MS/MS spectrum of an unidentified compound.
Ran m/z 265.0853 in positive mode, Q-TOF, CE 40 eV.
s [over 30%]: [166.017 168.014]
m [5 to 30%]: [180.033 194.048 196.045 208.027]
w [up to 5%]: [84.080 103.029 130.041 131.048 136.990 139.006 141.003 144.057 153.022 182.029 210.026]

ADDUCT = [M+H]+
FORMULA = C12H13ClN4O
GROUPS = lactam, nitrile, pyridine, aryl chloride
SMILES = CC1C(=O)NCCCN1c1ncc(C#N)cc1Cl
